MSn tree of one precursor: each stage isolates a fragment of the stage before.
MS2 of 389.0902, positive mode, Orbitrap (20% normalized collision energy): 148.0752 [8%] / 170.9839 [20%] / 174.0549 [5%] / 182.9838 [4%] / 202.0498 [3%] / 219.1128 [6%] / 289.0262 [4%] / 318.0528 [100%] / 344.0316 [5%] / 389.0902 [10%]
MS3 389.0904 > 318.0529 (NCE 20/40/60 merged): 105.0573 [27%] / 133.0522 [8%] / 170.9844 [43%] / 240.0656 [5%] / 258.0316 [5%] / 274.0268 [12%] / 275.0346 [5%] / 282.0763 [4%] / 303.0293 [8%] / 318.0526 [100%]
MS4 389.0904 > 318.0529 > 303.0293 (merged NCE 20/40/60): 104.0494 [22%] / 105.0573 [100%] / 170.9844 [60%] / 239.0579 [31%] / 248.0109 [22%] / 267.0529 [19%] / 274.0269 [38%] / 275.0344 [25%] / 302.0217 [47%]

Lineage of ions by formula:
C19H18ClN2O5+ -(C3H5NO)-> C16H13ClNO4+ -(CH3)-> C15H10ClNO4+
Question: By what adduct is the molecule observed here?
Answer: [M+H]+
Question: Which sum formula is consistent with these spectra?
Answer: C19H17ClN2O5
Question: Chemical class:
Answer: Benzenoids > Phenols > Benzenediols
Question: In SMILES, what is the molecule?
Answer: c1cc(OC)ccc1-c1c(C(=O)NCC)noc1-c1cc(Cl)c(O)cc1O
